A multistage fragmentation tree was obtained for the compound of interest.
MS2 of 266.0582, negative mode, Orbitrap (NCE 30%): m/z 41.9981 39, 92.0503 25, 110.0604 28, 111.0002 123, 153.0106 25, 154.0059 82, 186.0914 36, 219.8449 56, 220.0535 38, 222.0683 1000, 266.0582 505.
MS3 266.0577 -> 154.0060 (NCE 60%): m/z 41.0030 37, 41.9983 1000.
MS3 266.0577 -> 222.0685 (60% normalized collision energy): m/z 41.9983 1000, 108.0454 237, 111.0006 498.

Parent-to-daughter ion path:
C13H13ClNO3- -(C6H8O2)-> C7H5ClNO-
C13H13ClNO3- -(CO2)-> C12H13ClNO-
Q: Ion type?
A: [M-H]-
Q: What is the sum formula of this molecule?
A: C13H14ClNO3
Q: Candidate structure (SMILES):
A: O=C(O)C1CCN(C(=O)c2ccc(Cl)cc2)CC1
